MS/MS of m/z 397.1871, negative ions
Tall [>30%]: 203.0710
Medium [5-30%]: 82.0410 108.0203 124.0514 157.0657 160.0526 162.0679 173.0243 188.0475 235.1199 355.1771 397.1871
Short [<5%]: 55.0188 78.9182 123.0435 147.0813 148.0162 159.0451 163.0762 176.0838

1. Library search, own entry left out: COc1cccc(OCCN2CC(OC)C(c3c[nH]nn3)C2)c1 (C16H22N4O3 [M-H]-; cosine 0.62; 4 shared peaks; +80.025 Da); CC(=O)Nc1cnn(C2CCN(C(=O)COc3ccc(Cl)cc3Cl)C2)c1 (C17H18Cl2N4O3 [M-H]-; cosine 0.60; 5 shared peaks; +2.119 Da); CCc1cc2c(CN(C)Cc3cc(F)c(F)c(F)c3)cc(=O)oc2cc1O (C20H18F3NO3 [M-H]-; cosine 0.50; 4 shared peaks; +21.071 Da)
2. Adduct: [M-H]-
3. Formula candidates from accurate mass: C14H28F6N4S (+1.2 ppm), C13H27F5N4O4 (-2.2 ppm), C21H26N4O4 (-2.6 ppm), C19H33F3OS2 (+4.7 ppm); 46 CHNOPSFCl formulas within 5 ppm
4. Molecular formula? C21H26N4O4
5. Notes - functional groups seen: amide; benzene ring; pyrrolidine; pyrazole
6. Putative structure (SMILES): c1(OCC(=O)N2CCC(n3cc(NC(C)=O)cn3)C2)cccc2c1OC(C)(C)C2
7. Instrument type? Orbitrap ID-X, MSn scans merged into one pseudo-MS2
8. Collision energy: stepped or merged NCE 20/40/45/60
